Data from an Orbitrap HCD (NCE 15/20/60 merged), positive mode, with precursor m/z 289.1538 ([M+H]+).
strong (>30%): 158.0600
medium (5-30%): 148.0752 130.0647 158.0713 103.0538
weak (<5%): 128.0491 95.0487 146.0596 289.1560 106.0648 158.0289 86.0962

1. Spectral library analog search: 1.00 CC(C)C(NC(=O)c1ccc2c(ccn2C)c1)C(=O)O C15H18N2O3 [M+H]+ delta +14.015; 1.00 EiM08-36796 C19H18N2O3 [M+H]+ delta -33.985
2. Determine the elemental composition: C16H20N2O3
3. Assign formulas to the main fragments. 158.0600 C10H8NO+, 130.0647 C9H8N+
4. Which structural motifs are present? carboxylic acid; amide; benzene ring; indole
5. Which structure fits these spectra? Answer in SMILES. OC(=O)C(NC(=O)c1ccc2c(ccn2C)c1)C(C)CC
6. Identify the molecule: (2S,3R)-3-methyl-2-(1-methyl-1H-indole-5-carboxamido)pentanoic acid
